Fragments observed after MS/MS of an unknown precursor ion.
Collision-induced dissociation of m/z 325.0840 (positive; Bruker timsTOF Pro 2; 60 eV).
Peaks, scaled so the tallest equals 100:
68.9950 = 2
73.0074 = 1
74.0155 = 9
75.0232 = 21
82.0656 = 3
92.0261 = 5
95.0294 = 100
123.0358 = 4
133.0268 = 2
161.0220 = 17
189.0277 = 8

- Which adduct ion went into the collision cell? [M+H]+
- Monoisotopic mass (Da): 324.0755
- Looking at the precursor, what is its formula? C12H16F3N2O3S+
- Label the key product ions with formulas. 161.0220 C7H4F3O+, 92.0261 C6H4O+, 75.0232 C6H3+, 74.0155 C6H2+
- Looking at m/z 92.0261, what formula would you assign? C6H4O+
- What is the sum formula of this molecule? C12H15F3N2O3S
- Identify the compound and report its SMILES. c1ccc(S(=O)(=O)N2CCCC(N)C2)cc1OC(F)(F)F
